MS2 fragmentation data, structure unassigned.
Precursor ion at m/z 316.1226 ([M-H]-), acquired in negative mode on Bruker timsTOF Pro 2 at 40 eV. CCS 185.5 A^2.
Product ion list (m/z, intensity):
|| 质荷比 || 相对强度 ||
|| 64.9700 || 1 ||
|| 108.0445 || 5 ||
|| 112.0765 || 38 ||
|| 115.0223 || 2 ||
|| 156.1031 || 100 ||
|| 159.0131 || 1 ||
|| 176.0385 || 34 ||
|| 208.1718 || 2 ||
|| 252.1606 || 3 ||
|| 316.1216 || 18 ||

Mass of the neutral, [M-H]- basis: 316.1226 + 1.0073 = 317.1299 Da
43 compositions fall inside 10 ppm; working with C14H23NO5S (+0.6 ppm; RDBE 4).
Annotated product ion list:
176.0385 C6H10NO3S-, loss of C8H12O2
156.1031 C8H14NO2-, loss of C6H8O3S
112.0765 C6H10NO-, loss of C8H12O4S
108.0445 C6H6NO-, loss of C8H16O4S
The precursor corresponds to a C14H23NO5S species with structure CC1(NC(=O)C2CCS(=O)(=O)CC2)CCCCC1C(=O)O.
